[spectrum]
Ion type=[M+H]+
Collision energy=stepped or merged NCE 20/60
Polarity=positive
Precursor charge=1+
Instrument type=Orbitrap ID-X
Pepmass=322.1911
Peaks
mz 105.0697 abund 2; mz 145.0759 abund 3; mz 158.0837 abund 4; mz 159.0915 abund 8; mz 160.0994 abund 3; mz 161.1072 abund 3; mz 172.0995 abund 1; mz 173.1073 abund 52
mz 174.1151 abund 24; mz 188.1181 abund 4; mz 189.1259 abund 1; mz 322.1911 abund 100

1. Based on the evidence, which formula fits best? C20H23N3O
2. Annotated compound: N-[(2-ETHYL-1-METHYL-1H-1,3-BENZODIAZOL-5-YL)METHYL]-2-(2-METHYLPHENYL)ACETAMIDE
3. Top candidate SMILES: c1(CC)nc2cc(CNC(=O)Cc3ccccc3C)ccc2n1C
